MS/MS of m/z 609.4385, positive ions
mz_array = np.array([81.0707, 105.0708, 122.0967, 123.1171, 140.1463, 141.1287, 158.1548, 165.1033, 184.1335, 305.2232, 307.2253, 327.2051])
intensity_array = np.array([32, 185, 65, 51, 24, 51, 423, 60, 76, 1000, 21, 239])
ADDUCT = [2M+H]+
FORMULA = C18H28N2O2
SMILES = Cc1ccccc1CNC(=O)NCC1CCCOC1C(C)C
INSTRUMENT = Bruker timsTOF Pro 2
COLLISION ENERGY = 20/40/60 eV combined
CCS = 251.7
